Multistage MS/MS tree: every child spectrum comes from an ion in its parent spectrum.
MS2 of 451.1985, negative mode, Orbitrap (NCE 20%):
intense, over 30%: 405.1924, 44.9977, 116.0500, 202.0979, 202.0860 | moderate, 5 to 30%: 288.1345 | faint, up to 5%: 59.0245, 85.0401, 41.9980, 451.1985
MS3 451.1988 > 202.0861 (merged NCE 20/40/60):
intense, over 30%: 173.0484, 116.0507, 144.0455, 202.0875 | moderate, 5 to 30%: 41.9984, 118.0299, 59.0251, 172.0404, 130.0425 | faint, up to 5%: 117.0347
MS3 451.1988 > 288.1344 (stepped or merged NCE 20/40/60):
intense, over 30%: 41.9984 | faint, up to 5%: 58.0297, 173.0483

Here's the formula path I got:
C24H27N4O5- -(C9H9NO2)-> C15H18N3O3-
ADDUCT	[M+HCOO]-
FORMULA	C23H26N4O3
SMILES	CCOc1ccc(N2CC(NC(=O)NCCn3ccc4ccccc43)CC2=O)cc1
